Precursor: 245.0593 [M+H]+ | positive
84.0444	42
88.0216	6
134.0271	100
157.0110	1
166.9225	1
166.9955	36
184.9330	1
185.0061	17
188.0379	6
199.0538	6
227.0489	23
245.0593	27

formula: C9H12N2O4S
fragments: 227.0489 C9H11N2O3S+; 188.0379 C7H10NO3S+; 134.0271 C4H8NO2S+; 88.0216 C3H6NS+; 84.0444 C4H6NO+
class: Amino acids, peptides, and analogues
smiles: O=C1CCC(C(=O)N2CSCC2C(=O)O)N1
name: Pidotimod
instrument: Orbitrap ID-X
collision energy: NCE 15
